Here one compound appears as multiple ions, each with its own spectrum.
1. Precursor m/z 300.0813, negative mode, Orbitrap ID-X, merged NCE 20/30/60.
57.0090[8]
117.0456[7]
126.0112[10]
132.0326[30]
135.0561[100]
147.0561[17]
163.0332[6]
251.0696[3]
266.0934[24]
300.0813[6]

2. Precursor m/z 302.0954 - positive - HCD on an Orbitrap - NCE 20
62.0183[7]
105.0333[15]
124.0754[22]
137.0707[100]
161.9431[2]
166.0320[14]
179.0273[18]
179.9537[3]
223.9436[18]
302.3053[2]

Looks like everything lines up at 301.0886 from 300.0813 as [M-H]-, 301.0881 from 302.0954 as [M+H]+ neutral.
Elemental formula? C15H15N3O2S
Identify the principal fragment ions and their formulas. from the [M+H]+ precursor, 179.0273 C8H7N2OS+; 166.0320 C8H8NOS+; 137.0707 C7H9N2O+; 124.0754 C7H10NO+; 105.0333 C7H5O+
Assigned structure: COc1ccccc1NC(=S)NNC(=O)c1ccccc1
